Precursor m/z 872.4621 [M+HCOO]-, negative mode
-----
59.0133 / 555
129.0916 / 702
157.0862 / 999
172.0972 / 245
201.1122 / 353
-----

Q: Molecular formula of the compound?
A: C42H69NO15
Q: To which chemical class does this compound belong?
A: Organooxygen compounds / Carbohydrates and carbohydrate conjugates
Q: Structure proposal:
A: C(=O)CC1CC(C)C(O)C=CC=CCC(C)OC(=O)CC(OC(C)=O)C(OC)C1OC1OC(C)C(OC2CC(C)(O)C(OC(=O)CC(C)C)C(C)O2)C(N(C)C)C1O
Q: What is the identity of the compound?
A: josamycin
Q: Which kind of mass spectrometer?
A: Orbitrap ID-X
Q: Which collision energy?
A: merged NCE 15/20/60
